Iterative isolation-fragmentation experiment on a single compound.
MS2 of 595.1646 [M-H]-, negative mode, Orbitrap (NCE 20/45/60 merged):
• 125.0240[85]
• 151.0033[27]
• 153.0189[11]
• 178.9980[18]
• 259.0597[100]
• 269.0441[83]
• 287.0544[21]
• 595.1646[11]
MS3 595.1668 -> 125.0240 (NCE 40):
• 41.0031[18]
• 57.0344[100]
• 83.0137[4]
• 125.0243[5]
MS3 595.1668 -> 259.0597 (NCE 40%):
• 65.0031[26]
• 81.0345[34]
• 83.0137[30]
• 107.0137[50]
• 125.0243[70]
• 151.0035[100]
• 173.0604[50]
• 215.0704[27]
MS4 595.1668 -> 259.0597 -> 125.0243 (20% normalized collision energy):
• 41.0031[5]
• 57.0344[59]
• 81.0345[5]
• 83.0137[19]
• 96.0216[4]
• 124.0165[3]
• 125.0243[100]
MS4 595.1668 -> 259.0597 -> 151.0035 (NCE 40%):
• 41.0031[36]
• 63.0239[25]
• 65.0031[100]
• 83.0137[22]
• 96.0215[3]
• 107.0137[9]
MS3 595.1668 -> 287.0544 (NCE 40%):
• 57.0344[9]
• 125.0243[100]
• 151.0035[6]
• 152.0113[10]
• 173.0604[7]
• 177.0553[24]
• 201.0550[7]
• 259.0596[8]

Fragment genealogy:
C27H31O15- -(C21H26O12)-> C6H5O3-
C27H31O15- -(C13H20O10)-> C14H11O5- -(C8H6O2)-> C6H5O3-
C27H31O15- -(C13H20O10)-> C14H11O5- -(C7H8O)-> C7H3O4-
C27H31O15- -(C12H20O9)-> C15H11O6-
Q: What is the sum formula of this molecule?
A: C27H32O15
Q: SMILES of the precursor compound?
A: O1C(C)C(O)C(O)C(O)C1OCC1OC(Oc2cc(O)cc3c2C(=O)C(O)(Cc2ccc(O)cc2)O3)C(O)C(O)C1O
